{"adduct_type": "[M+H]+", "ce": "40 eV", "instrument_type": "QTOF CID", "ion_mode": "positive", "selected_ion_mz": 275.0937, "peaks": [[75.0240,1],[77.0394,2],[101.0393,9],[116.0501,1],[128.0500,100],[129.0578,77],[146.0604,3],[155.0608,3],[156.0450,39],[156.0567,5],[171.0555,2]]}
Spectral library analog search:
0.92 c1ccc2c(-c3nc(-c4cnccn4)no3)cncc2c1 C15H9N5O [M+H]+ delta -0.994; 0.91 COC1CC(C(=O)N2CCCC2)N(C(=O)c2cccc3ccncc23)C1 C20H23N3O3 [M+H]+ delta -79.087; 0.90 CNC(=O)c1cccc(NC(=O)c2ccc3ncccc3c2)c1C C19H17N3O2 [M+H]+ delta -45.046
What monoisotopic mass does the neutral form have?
274.0855
Possible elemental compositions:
C13H11FN4O2 (-0.7 ppm), C16H10N4O (+3.5 ppm), C10H12F2N4O3 (-4.8 ppm), C7H16ClFN4O4 (+7.3 ppm); 34 CHNOPSFCl formulas within 10 ppm
State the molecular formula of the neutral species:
C16H10N4O
Looking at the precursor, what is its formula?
C16H11N4O+
Proposed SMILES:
o1nc(-c2ccccn2)nc1-c1cccc2cnccc12
